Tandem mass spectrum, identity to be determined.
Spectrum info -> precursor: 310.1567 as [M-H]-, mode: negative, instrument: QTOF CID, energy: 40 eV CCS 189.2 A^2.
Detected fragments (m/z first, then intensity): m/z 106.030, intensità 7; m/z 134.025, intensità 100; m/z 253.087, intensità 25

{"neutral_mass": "311.1634", "precursor_ion": "C18H20N3O2-", "fragments": "253.087 C14H11N3O2-, 134.025 C7H4NO2-, 106.030 C6H4NO-", "formula": "C18H21N3O2", "rdbe": "10", "groups": "amide; benzene ring; pyrimidine", "smiles": "c1(C(=O)Nc2ccc(OC(C)CC)cc2)ccnc(C2CC2)n1", "name": "N-[4-(butan-2-yloxy)phenyl]-2-cyclopropylpyrimidine-4-carboxamide"}
